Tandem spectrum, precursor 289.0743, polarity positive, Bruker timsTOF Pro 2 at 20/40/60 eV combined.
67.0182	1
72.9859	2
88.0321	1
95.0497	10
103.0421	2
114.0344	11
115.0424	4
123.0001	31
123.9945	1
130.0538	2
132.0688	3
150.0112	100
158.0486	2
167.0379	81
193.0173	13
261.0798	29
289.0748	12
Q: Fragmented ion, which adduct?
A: [M+H]+
Q: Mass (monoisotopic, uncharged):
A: 288.0666
Q: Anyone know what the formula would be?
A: C15H13ClN2O2
Q: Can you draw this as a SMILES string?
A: N#Cc1cc(Cl)ccc1CN1C(=O)CC2(CCC2)C1=O
